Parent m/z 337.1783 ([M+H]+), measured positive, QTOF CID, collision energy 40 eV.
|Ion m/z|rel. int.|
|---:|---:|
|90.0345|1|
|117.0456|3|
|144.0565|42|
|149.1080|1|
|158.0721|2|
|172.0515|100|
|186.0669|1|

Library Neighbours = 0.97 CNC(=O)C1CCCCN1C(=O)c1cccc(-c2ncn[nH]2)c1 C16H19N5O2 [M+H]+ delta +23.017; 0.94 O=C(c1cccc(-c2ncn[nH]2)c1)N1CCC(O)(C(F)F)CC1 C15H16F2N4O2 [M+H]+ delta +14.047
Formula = C18H20N6O
Name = 3-(1-methyl-1H-pyrazol-5-yl)-1-[3-(1H-1,2,4-triazol-5-yl)benzoyl]piperidine
Smiles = Cn1nccc1C1CCCN(C(=O)c2cccc(-c3ncn[nH]3)c2)C1
